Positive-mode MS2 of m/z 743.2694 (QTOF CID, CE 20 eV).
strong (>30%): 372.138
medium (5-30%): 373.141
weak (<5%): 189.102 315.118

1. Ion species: [2M+H]+
2. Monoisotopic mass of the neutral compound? 371.1304
3. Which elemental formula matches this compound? C19H21N3O3S
4. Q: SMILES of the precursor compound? Cc1ccc2cc(C(=O)N(C)C(C)c3cccc(S(N)(=O)=O)c3)[nH]c2c1
